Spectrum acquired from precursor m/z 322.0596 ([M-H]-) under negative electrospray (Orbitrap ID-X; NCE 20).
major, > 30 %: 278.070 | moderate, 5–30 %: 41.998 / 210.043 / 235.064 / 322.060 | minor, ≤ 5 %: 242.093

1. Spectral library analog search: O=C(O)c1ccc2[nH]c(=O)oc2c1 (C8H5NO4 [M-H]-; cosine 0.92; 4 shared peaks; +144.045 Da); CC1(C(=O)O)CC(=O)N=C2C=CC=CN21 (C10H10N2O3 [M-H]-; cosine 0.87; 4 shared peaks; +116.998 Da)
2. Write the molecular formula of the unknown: C14H14ClN3O4
3. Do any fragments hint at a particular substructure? 41.998 = cyanate
4. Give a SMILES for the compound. O=C(Nc1ccc(Cl)c(N2CCNC2=O)c1)C1(C(=O)O)CC1
